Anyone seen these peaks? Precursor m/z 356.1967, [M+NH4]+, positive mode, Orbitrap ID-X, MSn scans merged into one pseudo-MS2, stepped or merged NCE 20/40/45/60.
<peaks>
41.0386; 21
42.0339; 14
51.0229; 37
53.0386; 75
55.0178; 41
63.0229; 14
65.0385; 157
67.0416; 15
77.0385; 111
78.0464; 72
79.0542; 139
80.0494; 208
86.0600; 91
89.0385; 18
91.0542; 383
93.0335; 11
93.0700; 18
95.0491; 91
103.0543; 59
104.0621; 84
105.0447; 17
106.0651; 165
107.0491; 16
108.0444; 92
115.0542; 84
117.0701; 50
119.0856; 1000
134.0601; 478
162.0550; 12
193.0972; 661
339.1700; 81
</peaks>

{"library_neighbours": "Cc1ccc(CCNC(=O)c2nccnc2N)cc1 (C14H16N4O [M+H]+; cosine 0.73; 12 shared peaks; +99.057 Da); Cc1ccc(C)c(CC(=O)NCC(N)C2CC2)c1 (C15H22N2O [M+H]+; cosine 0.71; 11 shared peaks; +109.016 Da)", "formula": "C20H22N2O3", "diagnostic_ions": "91.0542 = benzyl/tropylium; 77.0385 = phenyl", "groups": "amide; benzene ring", "smiles": "CNC(=O)C1CN(C(=O)Cc2cc(C)ccc2C)c2ccccc2O1"}
